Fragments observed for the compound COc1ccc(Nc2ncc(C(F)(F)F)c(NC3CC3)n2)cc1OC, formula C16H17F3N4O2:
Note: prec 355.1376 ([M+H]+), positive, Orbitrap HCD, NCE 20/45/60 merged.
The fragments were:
137.032; 6 | 178.065; 9 | 179.073; 7 | 257.084; 5 | 271.100; 11 | 285.079; 10 |
299.095; 23 | 300.102; 10 | 315.126; 31 | 335.132; 7 | 339.107; 11 | 355.138; 100
